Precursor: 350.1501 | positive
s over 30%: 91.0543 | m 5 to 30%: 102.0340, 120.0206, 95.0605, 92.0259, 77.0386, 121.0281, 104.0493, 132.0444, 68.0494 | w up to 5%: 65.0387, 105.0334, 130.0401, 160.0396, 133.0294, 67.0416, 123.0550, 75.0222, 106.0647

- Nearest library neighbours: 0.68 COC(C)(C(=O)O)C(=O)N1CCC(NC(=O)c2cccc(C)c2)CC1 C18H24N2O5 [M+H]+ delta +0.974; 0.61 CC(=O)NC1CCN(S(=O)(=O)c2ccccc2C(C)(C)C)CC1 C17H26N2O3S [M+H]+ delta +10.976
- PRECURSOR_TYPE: [M+H]+
- Neutral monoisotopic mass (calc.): 349.1426
- Which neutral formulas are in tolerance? C20H19N3O3 (+0.5 ppm), C8H19F4N9S (+2.3 ppm), C15H20ClN7O (+3.0 ppm), C10H17F6N7 (-6.1 ppm), C17H23N3O3S (-9.1 ppm); 65 CHNOPSFCl formulas within 10 ppm
- Formula: C20H19N3O3
- If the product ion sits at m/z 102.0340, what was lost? C13H16N2O3
- Which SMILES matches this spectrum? O=C(NCc1ccccc1)c1ccccc1OCc1nc(C2CC2)no1
- Which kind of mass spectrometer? Bruker timsTOF Pro 2
- Collision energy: 60 eV
- CCS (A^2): 184.8
